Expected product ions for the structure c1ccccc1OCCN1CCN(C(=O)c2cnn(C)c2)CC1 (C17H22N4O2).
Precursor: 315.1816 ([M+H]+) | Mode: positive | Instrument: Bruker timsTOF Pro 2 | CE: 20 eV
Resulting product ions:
109.040,"1.00";
152.083,"0.08";
178.099,"0.04";
205.135,"0.07";
221.141,"0.03";
272.140,"0.17";
315.182,"0.92"
Collision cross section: 181.7
